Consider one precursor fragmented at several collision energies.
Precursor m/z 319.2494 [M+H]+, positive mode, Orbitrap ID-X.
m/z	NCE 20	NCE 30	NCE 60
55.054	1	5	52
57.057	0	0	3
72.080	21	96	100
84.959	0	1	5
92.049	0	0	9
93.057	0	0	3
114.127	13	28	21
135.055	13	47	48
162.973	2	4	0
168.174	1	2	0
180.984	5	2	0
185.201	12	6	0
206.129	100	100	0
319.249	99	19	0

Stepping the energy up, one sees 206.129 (C11H16N3O+) lose its lead to 72.080 (C4H10N+).
- Which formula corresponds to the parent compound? C18H30N4O
- 2D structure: CC1CC(C)CN(C(C)(C)CNC(=O)NCc2cccnc2)C1
